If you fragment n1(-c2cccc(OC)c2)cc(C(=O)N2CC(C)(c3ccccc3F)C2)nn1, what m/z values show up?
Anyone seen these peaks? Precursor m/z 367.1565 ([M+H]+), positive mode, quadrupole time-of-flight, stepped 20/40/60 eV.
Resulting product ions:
strong (>30%): 109.045 174.056
medium (5-30%): 132.045 146.060 147.068 159.032 166.104 339.151
CCS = 192.2
